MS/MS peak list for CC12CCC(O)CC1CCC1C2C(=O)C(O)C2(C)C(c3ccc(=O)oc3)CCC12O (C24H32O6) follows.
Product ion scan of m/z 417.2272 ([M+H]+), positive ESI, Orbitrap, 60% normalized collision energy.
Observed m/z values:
tall [> 30 %]: m/z 67.0538	79.0537	81.0694	91.0538	93.0694	95.0851	105.0694	107.0851	119.0851	121.1007	131.0850	133.1007	145.1004	147.0800	147.1164	159.0799	173.0958	175.0748	399.2164	417.2274
